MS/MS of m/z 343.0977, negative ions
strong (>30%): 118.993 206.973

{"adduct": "[M+Cl]-", "neutral_mass": "308.1285", "formula": "C14H17FN4O3", "precursor_ion": "C14H17ClFN4O3-", "smiles": "c1c(F)ccc2onc(CNC(=O)N3CCOC(CN)C3)c12", "instrument": "Orbitrap ID-X", "collision_energy": "merged NCE 15/20/60"}
